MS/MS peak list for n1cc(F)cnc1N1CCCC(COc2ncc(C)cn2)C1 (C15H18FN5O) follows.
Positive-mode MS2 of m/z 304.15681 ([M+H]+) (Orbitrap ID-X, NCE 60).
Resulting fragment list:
- Big peaks (> 30 %): 140.06152
- Mid-size peaks (5–30 %): 126.04583,194.10890
- Small peaks (≤ 5 %): 81.06946,166.07739,152.06158,114.04583
